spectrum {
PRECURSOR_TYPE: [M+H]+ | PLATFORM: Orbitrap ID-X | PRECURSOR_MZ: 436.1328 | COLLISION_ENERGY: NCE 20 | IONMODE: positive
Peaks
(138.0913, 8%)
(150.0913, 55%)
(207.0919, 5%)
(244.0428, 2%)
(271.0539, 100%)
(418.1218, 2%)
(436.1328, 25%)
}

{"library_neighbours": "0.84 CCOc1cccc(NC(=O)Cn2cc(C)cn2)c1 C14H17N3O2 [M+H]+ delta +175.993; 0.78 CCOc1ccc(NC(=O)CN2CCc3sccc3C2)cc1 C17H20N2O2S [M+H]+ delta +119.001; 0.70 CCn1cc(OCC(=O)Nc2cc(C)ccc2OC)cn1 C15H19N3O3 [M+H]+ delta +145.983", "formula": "C23H21N3O4S", "precursor_ion": "C23H22N3O4S+", "smiles": "COc1ccc(C)cc1NC(=O)CN1N=C(c2ccccc2)c2ccccc2S1(=O)=O"}
